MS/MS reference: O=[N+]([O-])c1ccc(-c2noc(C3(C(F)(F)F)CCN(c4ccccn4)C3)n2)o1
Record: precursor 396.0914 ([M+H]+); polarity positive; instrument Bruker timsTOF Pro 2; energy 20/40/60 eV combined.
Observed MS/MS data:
78.034/11[C5H4N+]  89.020/6[C4H3F2+]  107.061/25[C6H7N2+]  109.026/10[C4H4F3+]  119.061/4[C7H7N2+]  137.021/25  145.076/3[C9H9N2+]  146.084/2  175.067/11[C10H8FN2+]  193.058/2[C10H7F2N2+]  195.073/22[C10H9F2N2+]  213.064/2[C10H8F3N2+]  214.071/2  215.079/40[C10H10F3N2+]  243.074/36  396.092/100[C16H13F3N5O4+]
CCS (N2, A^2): 177.9
